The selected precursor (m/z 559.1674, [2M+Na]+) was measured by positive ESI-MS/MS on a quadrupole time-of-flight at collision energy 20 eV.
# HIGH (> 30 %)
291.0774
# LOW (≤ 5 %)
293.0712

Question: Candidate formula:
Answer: C12H16N2O3S
